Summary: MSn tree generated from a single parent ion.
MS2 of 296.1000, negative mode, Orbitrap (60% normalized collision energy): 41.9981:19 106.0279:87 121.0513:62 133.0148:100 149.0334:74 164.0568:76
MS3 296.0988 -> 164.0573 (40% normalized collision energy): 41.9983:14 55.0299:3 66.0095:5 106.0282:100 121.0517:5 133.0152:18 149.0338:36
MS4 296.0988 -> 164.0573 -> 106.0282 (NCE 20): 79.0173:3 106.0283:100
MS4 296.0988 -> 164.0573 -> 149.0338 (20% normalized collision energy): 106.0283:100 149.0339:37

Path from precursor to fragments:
C11H14N5O5- -(C5H8O4)-> C6H6N5O- -(C2H4NO)-> C4H2N4-
C11H14N5O5- -(C5H8O4)-> C6H6N5O- -(CH3)-> C5H3N5O-
Q: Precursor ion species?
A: [M-H]-
Q: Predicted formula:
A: C11H15N5O5
Q: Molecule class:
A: Nucleosides, nucleotides, and analogues > Purine nucleosides
Q: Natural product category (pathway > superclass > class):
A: Carbohydrates; Nucleosides; Purine nucleos(t)ides
Q: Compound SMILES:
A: CNc1nc(=O)c2ncn(C3OC(CO)C(O)C3O)c2[nH]1
Q: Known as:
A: N2-methyl-guanosine
